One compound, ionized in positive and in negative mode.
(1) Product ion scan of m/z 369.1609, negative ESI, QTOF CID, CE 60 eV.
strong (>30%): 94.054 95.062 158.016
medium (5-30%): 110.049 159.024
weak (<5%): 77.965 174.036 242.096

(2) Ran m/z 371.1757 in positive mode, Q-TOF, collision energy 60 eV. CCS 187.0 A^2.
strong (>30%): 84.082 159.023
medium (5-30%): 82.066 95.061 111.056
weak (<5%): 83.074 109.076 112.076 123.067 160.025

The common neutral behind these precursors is 370.1682 from 369.1609 as [M-H]-; 370.1684 from 371.1757 as [M+H]+.
Q: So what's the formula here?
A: C16H26N4O4S
Q: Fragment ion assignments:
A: from the [M-H]- precursor, 95.062 C5H7N2-; 94.054 C5H6N2-
Q: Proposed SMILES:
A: O=S(=O)(c1c(C)n[nH]c1C)N1CCCC(C(=O)NC2CCOCC2)C1
